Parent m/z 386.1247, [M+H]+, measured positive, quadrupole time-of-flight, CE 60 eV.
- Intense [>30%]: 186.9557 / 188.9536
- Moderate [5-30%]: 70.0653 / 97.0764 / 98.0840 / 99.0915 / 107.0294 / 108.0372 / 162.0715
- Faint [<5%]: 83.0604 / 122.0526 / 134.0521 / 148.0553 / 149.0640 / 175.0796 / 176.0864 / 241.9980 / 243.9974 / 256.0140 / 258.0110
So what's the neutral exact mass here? 385.1165
Formula, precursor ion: C17H26BrFN3O+
m/z 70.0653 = C4H8N+
What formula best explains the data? C17H25BrFN3O
How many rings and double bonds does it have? 6
Any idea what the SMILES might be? CCC(C)NC(=O)CN1CCN(Cc2ccc(Br)cc2F)CC1
Chemical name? 2-{4-[(4-bromo-2-fluorophenyl)methyl]piperazin-1-yl}-N-(butan-2-yl)acetamide
